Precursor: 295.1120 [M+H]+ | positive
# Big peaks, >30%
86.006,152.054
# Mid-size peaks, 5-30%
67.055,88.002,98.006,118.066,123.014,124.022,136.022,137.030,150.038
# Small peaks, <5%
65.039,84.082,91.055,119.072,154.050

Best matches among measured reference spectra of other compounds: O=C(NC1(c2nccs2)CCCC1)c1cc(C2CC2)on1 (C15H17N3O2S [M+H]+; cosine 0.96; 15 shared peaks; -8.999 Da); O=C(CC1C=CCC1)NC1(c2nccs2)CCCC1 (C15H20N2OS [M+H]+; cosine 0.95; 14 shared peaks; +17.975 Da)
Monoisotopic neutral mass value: 294.1038
Neutral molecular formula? C14H18N2O3S
Key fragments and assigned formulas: 152.054 C8H10NS+, 98.006 C4H4NS+, 86.006 C3H4NS+
Which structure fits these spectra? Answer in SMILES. O=C(NC1(c2nccs2)CCCC1)C1CC1C(=O)OC
Which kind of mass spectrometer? Bruker timsTOF Pro 2
Which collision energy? 60 eV
CCS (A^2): 169.9
